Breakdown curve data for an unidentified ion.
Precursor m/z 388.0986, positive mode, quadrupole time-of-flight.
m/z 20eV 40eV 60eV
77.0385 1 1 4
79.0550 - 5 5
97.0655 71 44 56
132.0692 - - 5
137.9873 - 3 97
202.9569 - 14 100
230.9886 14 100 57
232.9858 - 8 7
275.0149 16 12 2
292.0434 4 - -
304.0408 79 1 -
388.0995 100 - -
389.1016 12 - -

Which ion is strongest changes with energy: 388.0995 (C17H23ClNO5S+) at the low end, 202.9569 (C7H4ClO3S+) at the high end.
What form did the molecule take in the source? [M+H]+. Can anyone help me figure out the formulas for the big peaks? 304.0408 C12H15ClNO4S+, 275.0149 C11H12ClO4S+, 230.9886 C9H8ClO3S+, 202.9569 C7H4ClO3S+, 97.0655 C6H9O+. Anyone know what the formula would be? C17H22ClNO5S. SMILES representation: CCS(=O)(=O)c1ccc(Cl)c(C(=O)N2CCOC3(CCCOC3)C2)c1.
